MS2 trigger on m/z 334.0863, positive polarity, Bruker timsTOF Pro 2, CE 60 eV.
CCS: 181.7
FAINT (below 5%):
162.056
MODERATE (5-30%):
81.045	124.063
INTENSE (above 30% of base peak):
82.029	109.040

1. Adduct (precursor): [M+H]+
2. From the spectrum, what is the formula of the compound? C15H15N3O4S
3. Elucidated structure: COc1ccc(NS(=O)(=O)c2ccc3c(c2)CC(=O)N3C)cn1
